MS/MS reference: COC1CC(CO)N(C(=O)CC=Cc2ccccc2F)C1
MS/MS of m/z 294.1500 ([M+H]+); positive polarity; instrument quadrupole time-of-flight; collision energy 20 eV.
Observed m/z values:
mass/charge:
82.065 94.065 100.076 114.092 132.102 135.061 160.076 205.098 276.114 276.140 294.151
Intensity:
5 16 6 33 89 12 23 11 4 27 100
label:
[C5H8N+] [C6H8N+] [C5H10NO+] [C6H12NO+] [C6H14NO2+] [C9H8F+] [C10H10NO+] - [C16H17FO3+] [C16H19FNO2+] [C16H21FNO3+]
CCS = 169.1
